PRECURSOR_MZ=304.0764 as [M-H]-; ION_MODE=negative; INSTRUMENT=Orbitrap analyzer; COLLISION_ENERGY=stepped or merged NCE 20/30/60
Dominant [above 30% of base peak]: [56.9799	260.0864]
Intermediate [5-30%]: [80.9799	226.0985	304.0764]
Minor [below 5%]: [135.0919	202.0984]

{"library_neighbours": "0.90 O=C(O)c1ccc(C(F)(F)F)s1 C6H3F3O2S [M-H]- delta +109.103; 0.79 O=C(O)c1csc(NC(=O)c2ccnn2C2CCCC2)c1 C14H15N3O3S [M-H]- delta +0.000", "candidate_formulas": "C14H15N3O3S (+0.9 ppm), C13H17ClFNO4 (+2.2 ppm), C8H21Cl2N5OS (-2.3 ppm); 28 CHNOPSFCl formulas within 5 ppm", "formula": "C14H15N3O3S", "fragments": "260.0864 C13H14N3OS-, 80.9799 C4HS-", "rdbe": "9", "smiles": "O=C(O)c1csc(NC(=O)c2ccn(C3CCCC3)n2)c1"}
